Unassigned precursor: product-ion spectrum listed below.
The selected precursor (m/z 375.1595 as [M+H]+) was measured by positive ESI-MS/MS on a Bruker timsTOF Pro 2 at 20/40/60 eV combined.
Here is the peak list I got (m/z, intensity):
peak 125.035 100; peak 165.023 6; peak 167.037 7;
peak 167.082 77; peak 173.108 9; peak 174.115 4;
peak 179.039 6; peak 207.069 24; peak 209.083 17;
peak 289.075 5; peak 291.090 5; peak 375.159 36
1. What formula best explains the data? C19H23ClN4O2
2. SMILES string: CC(C)c1noc(CCC(=O)N2CCN(C3CC3)c3ccc(Cl)cc32)n1
